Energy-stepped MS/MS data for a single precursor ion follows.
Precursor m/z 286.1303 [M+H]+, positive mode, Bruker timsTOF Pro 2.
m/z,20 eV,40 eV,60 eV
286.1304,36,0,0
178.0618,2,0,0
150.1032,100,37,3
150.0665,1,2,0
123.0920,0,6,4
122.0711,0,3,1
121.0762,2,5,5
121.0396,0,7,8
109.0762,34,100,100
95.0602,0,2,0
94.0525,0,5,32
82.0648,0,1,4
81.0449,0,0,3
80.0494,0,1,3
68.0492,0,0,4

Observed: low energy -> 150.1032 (C8H12N3+) base peak; high energy -> 109.0762 (C6H9N2+) base peak.
MS2 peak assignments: 150.1032 C8H12N3+, 109.0762 C6H9N2+, 94.0525 C5H6N2+
Suggest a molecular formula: C14H15N5O2
What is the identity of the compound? 3-(furan-3-yl)-5-({1-methyl-1H,4H,5H,6H,7H-imidazo[4,5-c]pyridin-5-yl}methyl)-1,2,4-oxadiazole
What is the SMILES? Cn1cnc2c1CCN(Cc1nc(-c3ccoc3)no1)C2
